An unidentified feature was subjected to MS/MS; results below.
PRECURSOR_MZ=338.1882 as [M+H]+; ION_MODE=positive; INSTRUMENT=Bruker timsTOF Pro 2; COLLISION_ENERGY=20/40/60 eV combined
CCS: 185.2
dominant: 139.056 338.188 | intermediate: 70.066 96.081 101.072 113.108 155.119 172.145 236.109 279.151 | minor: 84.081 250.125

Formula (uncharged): C17H24FN3O3. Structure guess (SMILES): CNC(=O)CN1CCC(NC(=O)Cc2ccc(OC)c(F)c2)CC1.
